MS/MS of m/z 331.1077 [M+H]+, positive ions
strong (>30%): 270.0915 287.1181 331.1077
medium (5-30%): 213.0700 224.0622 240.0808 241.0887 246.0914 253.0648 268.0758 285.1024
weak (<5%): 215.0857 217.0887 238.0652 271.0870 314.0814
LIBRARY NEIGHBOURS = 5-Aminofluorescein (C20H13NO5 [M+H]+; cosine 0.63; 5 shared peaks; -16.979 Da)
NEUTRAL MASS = 330.1004
FORMULA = C20H14N2O3
FRAGMENTS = 287.1181 C19H15N2O+; 285.1024 C19H13N2O+; 270.0915 C19H12NO+; 268.0758 C19H10NO+; 253.0648 C19H9O+
CLASS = Organoheterocyclic compounds > Benzopyrans > 1-benzopyrans
NAME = Rhodamine 110
SMILES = c12ccc(=N)cc-1oc1cc(N)ccc1c2-c1ccccc1C(=O)O
INSTRUMENT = Orbitrap ID-X, MSn scans merged into one pseudo-MS2
COLLISION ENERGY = stepped or merged NCE 20/40/60/75
